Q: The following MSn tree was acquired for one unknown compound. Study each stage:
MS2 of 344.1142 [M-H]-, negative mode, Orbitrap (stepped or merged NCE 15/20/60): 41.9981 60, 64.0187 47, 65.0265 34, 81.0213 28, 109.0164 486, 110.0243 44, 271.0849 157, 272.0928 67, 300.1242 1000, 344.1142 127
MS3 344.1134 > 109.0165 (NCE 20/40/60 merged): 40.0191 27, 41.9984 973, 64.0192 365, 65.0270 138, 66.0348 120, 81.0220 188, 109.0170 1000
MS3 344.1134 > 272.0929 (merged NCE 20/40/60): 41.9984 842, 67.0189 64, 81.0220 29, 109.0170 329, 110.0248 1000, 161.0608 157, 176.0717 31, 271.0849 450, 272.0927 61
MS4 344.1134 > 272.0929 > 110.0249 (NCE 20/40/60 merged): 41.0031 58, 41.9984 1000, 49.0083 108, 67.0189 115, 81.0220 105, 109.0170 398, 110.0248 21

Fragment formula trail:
C18H18NO6- -(C13H15O4)-> C5H3NO2-
C18H18NO6- -(C3H4O2)-> C15H14NO4- -(C10H10O2)-> C5H4NO2-
Formula	C18H19NO6
Smiles	CCOc1cc2c(cc1CNC(=O)c1ccc(C(=O)O)o1)OC(C)C2
